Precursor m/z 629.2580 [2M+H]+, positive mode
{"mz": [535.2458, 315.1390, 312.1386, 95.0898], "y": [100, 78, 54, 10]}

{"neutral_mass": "314.1267", "formula": "C17H18N2O4", "instrument": "Bruker timsTOF Pro 2", "collision_energy": "20 eV"}
